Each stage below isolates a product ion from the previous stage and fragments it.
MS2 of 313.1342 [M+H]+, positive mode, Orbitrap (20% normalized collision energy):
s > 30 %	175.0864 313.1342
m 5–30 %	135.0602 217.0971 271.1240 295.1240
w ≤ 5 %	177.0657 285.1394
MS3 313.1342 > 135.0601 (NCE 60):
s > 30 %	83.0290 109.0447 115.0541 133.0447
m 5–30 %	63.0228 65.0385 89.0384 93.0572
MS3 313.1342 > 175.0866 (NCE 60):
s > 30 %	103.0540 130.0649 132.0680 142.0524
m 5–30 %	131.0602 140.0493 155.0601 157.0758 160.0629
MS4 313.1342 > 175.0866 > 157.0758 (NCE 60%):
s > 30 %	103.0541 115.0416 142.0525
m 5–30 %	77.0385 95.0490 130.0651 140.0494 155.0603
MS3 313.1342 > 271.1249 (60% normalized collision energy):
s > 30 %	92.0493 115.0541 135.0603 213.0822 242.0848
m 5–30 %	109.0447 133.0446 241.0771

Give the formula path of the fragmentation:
C18H18FN2O2+ -(C9H10N2O2)-> C9H8F+
C18H18FN2O2+ -(C8H7FO)-> C10H11N2O+ -(H2O)-> C10H9N2+
C18H18FN2O2+ -(C2H2O)-> C16H16FN2O+
- Assigned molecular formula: C18H17FN2O2
- Give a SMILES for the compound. CC(=O)Nc1cccc(NC(=O)C2(c3ccc(F)cc3)CC2)c1
